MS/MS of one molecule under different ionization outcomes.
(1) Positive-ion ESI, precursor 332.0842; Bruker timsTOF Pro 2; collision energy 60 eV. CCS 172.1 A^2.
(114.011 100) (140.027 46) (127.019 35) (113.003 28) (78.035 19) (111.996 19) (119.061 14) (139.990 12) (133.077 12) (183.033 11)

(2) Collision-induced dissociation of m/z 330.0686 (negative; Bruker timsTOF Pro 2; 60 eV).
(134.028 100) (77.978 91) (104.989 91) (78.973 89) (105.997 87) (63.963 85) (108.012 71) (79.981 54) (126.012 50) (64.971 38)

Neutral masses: 331.0769 from 332.0842 as [M+H]+, 331.0759 from 330.0686 as [M-H]-.
Question: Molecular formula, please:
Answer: C13H18ClN3O3S
Question: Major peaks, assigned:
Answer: from the [M-H]- precursor, 134.028 C4H8NO2S-; 105.997 C2H4NO2S-; 104.989 C2H3NO2S-; 78.973 HNO2S-; 77.978 CH2O2S-
Question: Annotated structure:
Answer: CCS(=O)(=O)NC1CCN(C(=O)c2ccncc2Cl)CC1
Question: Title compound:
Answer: N-[1-(3-chloropyridine-4-carbonyl)piperidin-4-yl]ethane-1-sulfonamide
